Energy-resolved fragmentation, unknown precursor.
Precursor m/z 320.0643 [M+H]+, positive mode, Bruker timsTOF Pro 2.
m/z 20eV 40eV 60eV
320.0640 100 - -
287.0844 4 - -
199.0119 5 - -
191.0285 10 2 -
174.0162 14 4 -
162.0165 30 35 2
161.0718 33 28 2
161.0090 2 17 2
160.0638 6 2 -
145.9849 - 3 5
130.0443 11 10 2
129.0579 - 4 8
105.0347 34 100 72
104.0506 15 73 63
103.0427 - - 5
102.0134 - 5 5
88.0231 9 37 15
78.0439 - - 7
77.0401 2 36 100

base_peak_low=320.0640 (C13H14N5OS2+); base_peak_high=77.0401 (C6H5+)
Fragments	174.0162 C5H8N3S2+; 162.0165 C4H8N3S2+; 161.0718 C9H9N2O+; 130.0443 C4H8N3S+; 77.0401 C6H5+
Formula	C13H13N5OS2
Smiles	CCNc1nnc(SCc2noc(-c3ccccc3)n2)s1
